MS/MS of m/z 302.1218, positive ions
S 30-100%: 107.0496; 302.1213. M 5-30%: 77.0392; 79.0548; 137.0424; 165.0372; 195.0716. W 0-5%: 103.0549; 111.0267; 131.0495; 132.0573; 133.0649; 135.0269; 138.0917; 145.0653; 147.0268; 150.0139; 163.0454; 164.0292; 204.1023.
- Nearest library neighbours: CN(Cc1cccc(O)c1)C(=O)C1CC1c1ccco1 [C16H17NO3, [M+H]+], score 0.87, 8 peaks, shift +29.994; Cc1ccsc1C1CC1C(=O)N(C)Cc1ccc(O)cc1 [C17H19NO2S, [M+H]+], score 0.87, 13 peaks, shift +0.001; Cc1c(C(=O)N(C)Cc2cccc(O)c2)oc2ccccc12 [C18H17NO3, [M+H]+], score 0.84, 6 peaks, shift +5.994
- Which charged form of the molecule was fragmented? [M+H]+
- Possible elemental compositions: C14H20FNO3S (-0.9 ppm), C17H19NO2S (+2.9 ppm), C10H22ClFN3O2P (+7.7 ppm), C12H17F2N5S (-9.1 ppm); 35 CHNOPSFCl formulas within 10 ppm
- Chemical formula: C17H19NO2S
- Elemental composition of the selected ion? C17H20NO2S+
- Major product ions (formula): 165.0372 C9H9OS+; 107.0496 C7H7O+; 77.0392 C6H5+
- double_bond_equivalents: 9
- Molecule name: N-[(3-hydroxyphenyl)methyl]-N-methyl-2-(5-methylthiophen-2-yl)cyclopropane-1-carboxamide
- Any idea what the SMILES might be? Cc1ccc(C2CC2C(=O)N(C)Cc2cccc(O)c2)s1
- MS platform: Bruker timsTOF Pro 2
- Energy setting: 20/40/60 eV combined
